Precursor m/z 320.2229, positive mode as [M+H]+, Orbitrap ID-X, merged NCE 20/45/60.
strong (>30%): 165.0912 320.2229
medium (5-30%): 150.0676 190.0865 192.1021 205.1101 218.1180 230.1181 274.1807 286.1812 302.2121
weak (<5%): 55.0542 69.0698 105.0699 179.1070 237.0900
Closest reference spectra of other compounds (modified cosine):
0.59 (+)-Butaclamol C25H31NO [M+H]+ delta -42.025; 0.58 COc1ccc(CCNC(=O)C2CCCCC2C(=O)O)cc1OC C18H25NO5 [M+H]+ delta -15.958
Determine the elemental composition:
C19H29NO3
Ontology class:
Organoheterocyclic compounds / Tetrahydroisoquinolines
Annotated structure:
COc1cc2c(cc1OC)C1CC(O)C(CC(C)C)CN1CC2
